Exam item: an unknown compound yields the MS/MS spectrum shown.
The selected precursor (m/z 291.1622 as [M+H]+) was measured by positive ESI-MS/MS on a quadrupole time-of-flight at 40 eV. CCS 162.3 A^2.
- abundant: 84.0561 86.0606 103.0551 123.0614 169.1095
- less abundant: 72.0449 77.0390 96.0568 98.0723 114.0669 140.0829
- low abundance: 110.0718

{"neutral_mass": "290.1543", "precursor_ion": "C15H20FN4O+", "fragments": "169.1095 C7H13N4O+; 140.0829 C6H10N3O+; 123.0614 C8H8F+; 114.0669 C4H8N3O+; 98.0723 C4H8N3+; 86.0606 C4H8NO+; 84.0561 C3H6N3+; 77.0390 C6H5+", "formula": "C15H19FN4O", "smiles": "CC(c1ccccc1F)N1CCOC(c2nncn2C)C1"}
